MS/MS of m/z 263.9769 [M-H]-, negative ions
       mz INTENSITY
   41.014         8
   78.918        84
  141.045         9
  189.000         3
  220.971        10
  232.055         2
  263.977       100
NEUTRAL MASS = 264.9851
FORMULA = C10H8BrN3O
FRAGMENTS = 220.971 C9H6BrN2-, 141.045 C9H5N2-, 78.918 Br-
CLASS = Pyrimidines and pyrimidine derivatives
GROUPS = benzene ring, pyrimidine, aryl bromide
SMILES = Nc1nc(=O)c(Br)c(-c2ccccc2)[nH]1
NAME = 2-amino-5-bromo-6-phenylpyrimidin-4-ol
INSTRUMENT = Orbitrap ID-X
COLLISION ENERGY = stepped or merged NCE 20/45/60
